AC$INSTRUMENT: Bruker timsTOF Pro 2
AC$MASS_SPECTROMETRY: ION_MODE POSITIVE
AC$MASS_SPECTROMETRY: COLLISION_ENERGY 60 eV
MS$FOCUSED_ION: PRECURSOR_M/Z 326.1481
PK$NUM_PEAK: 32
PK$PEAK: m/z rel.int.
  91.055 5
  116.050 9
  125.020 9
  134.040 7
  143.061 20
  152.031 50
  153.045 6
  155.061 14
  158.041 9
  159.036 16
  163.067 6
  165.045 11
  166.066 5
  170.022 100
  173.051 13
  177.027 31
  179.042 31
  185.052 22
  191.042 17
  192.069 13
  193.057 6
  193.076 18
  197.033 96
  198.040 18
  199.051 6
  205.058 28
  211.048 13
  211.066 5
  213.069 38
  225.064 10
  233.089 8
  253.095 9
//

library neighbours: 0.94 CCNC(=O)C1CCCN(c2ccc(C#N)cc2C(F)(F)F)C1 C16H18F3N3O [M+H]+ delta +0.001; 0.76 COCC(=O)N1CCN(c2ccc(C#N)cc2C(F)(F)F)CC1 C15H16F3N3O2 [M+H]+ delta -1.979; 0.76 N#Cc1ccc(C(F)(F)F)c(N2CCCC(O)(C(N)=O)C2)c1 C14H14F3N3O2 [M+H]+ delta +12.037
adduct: [M+H]+
formula: C16H18F3N3O
smiles: CCNC(=O)C1CCCN(c2ccc(C(F)(F)F)c(C#N)c2)C1
